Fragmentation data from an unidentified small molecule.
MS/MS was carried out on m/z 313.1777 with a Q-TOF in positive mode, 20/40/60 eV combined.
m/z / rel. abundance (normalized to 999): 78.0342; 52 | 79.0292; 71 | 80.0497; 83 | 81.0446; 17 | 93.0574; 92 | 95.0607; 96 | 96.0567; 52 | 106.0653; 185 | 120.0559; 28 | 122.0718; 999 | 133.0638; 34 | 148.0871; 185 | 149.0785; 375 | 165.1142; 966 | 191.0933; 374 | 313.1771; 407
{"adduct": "[M+H]+", "formula": "C16H20N6O", "groups": "aniline nitrogen, urea, pyridine, piperazine, pyrimidine", "smiles": "O=C(NCCc1cccnc1)N1CCN(c2ncccn2)CC1"}
